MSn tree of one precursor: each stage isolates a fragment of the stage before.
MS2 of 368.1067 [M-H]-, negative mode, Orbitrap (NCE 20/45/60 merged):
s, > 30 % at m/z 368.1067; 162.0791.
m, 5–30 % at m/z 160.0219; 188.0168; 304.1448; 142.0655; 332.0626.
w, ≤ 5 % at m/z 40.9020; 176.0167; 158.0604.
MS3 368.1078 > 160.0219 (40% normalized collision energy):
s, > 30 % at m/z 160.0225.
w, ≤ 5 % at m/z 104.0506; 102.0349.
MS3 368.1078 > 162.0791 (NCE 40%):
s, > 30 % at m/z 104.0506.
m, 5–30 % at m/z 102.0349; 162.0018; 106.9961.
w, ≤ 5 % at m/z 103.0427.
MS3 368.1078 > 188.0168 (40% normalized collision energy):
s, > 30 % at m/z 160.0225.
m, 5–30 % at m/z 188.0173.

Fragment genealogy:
C19H18N3O3S- -(C10H12N2O3)-> C9H6NS-
C19H18N3O3S- -(C10H8NO2S)-> C9H10N2O-
C19H18N3O3S- -(C9H12N2O2)-> C10H6NOS-
Formula: C19H19N3O3S
Smiles: CNC(=O)Cc1ccc(NS(=O)(=O)c2c(C)ccc3cccnc23)cc1
